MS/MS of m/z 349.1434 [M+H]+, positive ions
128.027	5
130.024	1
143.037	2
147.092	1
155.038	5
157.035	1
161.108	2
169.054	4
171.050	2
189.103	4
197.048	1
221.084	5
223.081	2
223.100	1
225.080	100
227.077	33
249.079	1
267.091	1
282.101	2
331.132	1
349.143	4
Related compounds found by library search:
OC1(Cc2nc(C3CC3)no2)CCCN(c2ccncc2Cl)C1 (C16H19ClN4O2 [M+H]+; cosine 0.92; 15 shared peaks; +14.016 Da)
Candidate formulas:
C17H21ClN4O2 (+2.4 ppm), C12H21ClF4N4O (+6.1 ppm), C12H18F6N4O (-6.8 ppm); 81 CHNOPSFCl formulas within 10 ppm
What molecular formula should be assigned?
C17H21ClN4O2
Molecular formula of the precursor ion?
C17H22ClN4O2+
Q: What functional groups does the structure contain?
alcohol; pyridine; piperidine; aryl chloride
Give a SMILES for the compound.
Cc1nccc(N2CCCC(O)(Cc3nc(C4CC4)no3)C2)c1Cl
Which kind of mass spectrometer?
Bruker timsTOF Pro 2
CE:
40 eV
CCS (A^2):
180.4
